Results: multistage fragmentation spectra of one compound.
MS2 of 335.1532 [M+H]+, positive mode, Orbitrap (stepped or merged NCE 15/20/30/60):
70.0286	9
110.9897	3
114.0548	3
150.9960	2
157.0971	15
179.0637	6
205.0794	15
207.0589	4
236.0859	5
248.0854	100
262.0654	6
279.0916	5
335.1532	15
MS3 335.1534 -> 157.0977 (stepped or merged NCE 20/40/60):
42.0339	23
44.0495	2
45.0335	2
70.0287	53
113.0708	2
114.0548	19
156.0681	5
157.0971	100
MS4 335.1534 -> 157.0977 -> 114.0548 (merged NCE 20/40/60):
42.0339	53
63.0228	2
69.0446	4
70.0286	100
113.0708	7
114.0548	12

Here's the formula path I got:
C16H23N4O2S+ -(C9H10N2S)-> C7H13N2O2+ -(C2H5N)-> C5H8NO2+
{"formula": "C16H22N4O2S", "smiles": "Cc1nn(CCNC(=O)N2CCOCC2)c(C)c1-c1ccsc1"}
